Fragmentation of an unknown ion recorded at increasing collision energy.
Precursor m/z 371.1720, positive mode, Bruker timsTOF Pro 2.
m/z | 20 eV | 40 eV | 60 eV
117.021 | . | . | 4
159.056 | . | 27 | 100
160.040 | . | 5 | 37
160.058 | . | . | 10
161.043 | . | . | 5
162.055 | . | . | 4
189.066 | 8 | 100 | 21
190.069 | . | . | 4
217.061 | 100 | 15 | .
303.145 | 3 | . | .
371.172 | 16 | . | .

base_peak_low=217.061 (C11H9N2O3+); base_peak_high=159.056 (C9H7N2O+)
Adduct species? [M+H]+. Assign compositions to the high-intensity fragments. 217.061 C11H9N2O3+; 189.066 C10H9N2O2+; 160.040 C9H6NO2+; 159.056 C9H7N2O+. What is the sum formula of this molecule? C19H22N4O4. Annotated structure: O(C)c1ccc2c(=O)n(CC(=O)N3CCN(C(=O)C4CC4)CC3)cnc2c1.
